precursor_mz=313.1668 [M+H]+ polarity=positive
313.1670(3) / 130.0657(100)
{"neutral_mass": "312.1586", "formula": "C17H20N4O2", "fragments": "130.0657 C9H8N+", "groups": "secondary amine; benzene ring; indole", "name": "[(1H-indol-7-yl)methyl]({[(2R,5S)-5-(3-methyl-1,2,4-oxadiazol-5-yl)oxolan-2-yl]methyl})amine", "smiles": "Cc1noc(C2CCC(CNCc3cccc4cc[nH]c34)O2)n1", "instrument": "Bruker timsTOF Pro 2", "collision_energy": "20 eV", "ccs": "170.3"}
